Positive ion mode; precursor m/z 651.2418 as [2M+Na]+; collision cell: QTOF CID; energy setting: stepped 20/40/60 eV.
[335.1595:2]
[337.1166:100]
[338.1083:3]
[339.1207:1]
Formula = C17H18N2O4
Precursor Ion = C34H36N4NaO8+
Fragments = 337.1166 C17H18N2NaO4+
